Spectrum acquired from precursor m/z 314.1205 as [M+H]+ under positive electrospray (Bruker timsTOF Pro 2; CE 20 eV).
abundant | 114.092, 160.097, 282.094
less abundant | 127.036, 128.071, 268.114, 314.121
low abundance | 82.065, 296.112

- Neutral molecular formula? C15H17F2NO4
- Rings/DBs: 7
- What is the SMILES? COCC1(C(=O)O)CCCN1C(=O)Cc1c(F)cccc1F
